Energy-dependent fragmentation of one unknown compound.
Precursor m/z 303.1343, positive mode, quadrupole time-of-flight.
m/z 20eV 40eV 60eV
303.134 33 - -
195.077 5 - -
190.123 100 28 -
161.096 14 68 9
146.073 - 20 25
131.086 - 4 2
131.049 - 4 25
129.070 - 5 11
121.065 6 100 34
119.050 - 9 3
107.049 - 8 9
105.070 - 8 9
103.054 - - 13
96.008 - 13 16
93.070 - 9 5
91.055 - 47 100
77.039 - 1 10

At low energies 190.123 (C12H16NO+) dominates the spectrum; 91.055 (C7H7+) does so at high energies.
{"adduct": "[M+H]+", "fragments": "190.123 C12H16NO+, 161.096 C11H13O+, 146.073 C10H10O+, 131.049 C9H7O+, 129.070 C10H9+, 121.065 C8H9O+, 103.054 C8H7+, 96.008 C4H2NO2+", "formula": "C16H18N2O4", "smiles": "COc1ccccc1C1CCCN1Cc1nc(C(=O)O)co1"}
